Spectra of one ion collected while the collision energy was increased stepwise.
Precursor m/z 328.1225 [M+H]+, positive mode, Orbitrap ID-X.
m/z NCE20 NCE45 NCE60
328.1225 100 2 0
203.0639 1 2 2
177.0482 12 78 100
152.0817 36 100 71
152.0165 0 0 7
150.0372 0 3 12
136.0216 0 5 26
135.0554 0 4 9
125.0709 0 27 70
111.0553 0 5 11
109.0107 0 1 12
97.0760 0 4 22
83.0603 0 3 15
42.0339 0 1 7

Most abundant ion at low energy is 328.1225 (C16H18N5OS+); at high energy it is 177.0482 (C9H9N2S+).
Question: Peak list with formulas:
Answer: 177.0482 C9H9N2S+; 152.0817 C7H10N3O+; 136.0216 C7H6NS+; 111.0553 C5H7N2O+; 83.0603 C4H7N2+
Question: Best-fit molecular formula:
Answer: C16H17N5OS
Question: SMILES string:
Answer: COc1nccnc1N1CCN(c2nsc3ccccc23)CC1
